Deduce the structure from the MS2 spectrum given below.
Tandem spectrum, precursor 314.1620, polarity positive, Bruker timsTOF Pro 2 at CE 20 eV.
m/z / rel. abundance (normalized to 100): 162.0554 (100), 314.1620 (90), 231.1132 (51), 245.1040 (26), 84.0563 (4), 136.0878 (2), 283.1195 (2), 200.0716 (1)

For [M+H]+ the neutral molecule weighs 314.1620 - 1.0073 = 313.1547.
With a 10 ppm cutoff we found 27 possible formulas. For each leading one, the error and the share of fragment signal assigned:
C11H22F3N5S -0.2 ppm, 99%
C8H21ClFN9O +1.8 ppm, 100%
C16H19N5O2 +2.7 ppm, 100%
C11H20ClN9 +5.4 ppm, 100%
C11H19F4N5O +6.9 ppm, 100%
The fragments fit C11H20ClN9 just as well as C16H19N5O2, but the true formula is C16H19N5O2 (+2.7 ppm, RDBE 10).
Product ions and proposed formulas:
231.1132 C13H15N2O2+, loss of C3H5N3
162.0554 C9H8NO2+, loss of C7H12N4
84.0563 C3H6N3+, loss of C13H14N2O2
For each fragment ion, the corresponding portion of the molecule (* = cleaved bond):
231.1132 *C1CCCN1C(=O)c1cccc(C(=O)NC)c1
162.0554 *C(=O)c1cccc(C(=O)NC)c1
84.0563 *c1nncn1C
Our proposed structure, O=C(c1cccc(C(=O)NC)c1)N1CCCC1c1nncn1C, matches the formula C16H19N5O2.
Be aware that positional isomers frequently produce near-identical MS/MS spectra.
